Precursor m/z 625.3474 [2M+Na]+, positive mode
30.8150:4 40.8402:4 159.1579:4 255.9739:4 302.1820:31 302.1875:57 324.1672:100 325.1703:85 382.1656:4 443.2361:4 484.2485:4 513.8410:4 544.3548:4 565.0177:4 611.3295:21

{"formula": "C17H23N3O2", "instrument": "Bruker timsTOF Pro 2", "collision_energy": "20 eV", "ccs": "231.6"}
